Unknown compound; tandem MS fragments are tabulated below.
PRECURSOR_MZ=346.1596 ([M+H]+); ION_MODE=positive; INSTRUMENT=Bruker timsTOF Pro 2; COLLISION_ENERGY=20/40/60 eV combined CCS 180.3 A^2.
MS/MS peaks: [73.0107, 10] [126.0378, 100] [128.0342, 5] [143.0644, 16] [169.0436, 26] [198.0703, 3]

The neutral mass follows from [M+H]+ as 346.1596 - 1.0073 = 345.1523 Da.
Accurate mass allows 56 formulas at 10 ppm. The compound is C18H23N3O2S (+3.6 ppm, 9 rings plus double bonds).
Sub-formulas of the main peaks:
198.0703 C8H12N3OS+, loss of C10H12O
169.0436 C7H9N2OS+, loss of C11H15NO
143.0644 C6H11N2S+, loss of C12H13NO2
126.0378 C6H8NS+, loss of C12H16N2O2
Fragment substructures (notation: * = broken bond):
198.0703 *CNC(=O)NC(C)c1ncc(C)s1
169.0436 *C(=O)NC(C)c1ncc(C)s1
143.0644 *NC(C)c1ncc(C)s1
126.0378 *C(C)c1ncc(C)s1
Result: 1-[1-(5-methyl-1,3-thiazol-2-yl)ethyl]-3-[(2-phenyloxolan-3-yl)methyl]urea | C18H23N3O2S | CC(NC(=O)NCC1CCOC1c1ccccc1)c1ncc(C)s1
